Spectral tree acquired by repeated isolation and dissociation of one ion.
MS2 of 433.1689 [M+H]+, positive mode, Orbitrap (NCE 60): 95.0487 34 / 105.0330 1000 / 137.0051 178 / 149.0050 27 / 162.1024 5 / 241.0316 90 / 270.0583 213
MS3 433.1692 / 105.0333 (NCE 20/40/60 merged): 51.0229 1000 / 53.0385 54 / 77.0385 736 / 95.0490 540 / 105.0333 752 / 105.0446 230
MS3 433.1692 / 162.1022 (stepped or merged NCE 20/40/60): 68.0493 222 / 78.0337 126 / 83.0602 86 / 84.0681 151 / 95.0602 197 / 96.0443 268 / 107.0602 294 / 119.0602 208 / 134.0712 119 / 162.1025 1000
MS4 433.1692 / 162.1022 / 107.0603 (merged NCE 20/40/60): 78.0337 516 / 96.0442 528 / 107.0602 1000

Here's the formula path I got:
C24H25N4O2S+, minus C17H20N4OS gives C7H5O+
C24H25N4O2S+, minus C15H13NO2S gives C9H12N3+, minus C3H5N gives C6H7N2+
FORMULA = C24H24N4O2S
NAME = 1-{5-BENZOYL-4H,5H,6H,7H-THIENO[3,2-C]PYRIDINE-2-CARBONYL}-4-(PYRIDIN-2-YL)PIPERAZINE
SMILES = O=C(c1ccccc1)N1CCc2sc(C(=O)N3CCN(c4ccccn4)CC3)cc2C1
